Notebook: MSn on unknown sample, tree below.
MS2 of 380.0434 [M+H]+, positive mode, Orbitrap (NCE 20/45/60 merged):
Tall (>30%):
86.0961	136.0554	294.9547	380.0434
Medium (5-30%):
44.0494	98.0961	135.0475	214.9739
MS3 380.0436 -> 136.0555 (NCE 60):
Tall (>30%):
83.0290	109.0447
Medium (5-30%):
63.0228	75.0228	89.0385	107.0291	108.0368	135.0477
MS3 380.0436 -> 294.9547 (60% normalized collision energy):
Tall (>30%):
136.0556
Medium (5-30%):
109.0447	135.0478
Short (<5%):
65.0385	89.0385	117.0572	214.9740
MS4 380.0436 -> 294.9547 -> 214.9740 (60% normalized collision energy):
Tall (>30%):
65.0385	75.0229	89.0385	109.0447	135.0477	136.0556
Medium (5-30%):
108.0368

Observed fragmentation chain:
C13H20BrFN3O2S+ -(C5H11N)-> C8H9BrFN2O2S+ -(H2NO2S)-> C8H7BrFN+
Q: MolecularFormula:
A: C13H19BrFN3O2S
Q: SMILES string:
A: CCCN1CCN(c2c(F)cc(S(N)(=O)=O)cc2Br)CC1
